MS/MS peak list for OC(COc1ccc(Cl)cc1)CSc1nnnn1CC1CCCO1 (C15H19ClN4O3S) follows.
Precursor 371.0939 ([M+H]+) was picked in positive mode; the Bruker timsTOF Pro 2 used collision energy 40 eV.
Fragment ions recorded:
73.0115|77 = C3H5S+
85.0652|160 = C5H9O+
103.0549|542 = C8H7+
110.9998|90 = C6H4Cl+
125.0157|188 = C7H6Cl+
131.0492|133 = C9H7O+
132.0574|1000
139.0312|740 = C8H8Cl+
141.0107|251 = C7H6ClO+
149.0160|107 = C9H6Cl+
167.0263|515 = C9H8ClO+
170.9667|215
Ion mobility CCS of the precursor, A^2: 187.6
